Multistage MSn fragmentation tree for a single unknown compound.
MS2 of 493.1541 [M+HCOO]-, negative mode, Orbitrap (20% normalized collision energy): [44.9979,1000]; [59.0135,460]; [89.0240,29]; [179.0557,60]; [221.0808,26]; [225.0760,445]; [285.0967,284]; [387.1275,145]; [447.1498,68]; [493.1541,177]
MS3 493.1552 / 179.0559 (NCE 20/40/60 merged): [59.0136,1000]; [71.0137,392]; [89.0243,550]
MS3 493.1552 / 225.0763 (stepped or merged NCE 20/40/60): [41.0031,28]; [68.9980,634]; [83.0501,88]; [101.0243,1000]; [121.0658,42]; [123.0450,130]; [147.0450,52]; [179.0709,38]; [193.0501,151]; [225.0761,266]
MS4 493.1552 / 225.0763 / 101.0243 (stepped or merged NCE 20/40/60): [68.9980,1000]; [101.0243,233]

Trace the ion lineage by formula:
C20H29O14-, minus C14H18O8 gives C6H11O6-
C20H29O14-, minus C9H16O9 gives C11H13O5-, minus C7H8O2 gives C4H5O3-
{"formula": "C19H28O12", "class": "Terpene glycosides", "smiles": "COC(=O)C1=COC(OC2OC(CO)C(O)C(O)C2O)C2C1C(O)CC2(C)OC(C)=O", "name": "8-O-Acetyl shanzhiside methyl ester", "reported_from": "Barleria lupulina, Barleria prionitis, Phlomoides rotata, Phlomis spinidens and others"}
